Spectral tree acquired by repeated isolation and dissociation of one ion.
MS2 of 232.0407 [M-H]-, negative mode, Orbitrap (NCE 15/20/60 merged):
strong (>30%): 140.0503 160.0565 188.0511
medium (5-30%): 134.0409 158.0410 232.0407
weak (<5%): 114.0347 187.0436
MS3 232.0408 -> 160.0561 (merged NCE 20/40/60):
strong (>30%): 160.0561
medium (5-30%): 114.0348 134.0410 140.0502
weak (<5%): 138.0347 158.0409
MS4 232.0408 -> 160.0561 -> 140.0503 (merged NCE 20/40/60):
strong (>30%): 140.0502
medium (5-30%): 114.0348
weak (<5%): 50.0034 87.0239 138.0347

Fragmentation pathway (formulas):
C12H7FNO3- -(C2O3)-> C10H7FN- -(FH)-> C10H6N-
Question: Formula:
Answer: C12H8FNO3
Question: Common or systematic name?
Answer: 1-(3-fluorophenyl)-6-oxo-1,6-dihydropyridine-3-carboxylic acid
Question: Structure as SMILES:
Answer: O=C(O)c1ccc(=O)n(-c2cccc(F)c2)c1
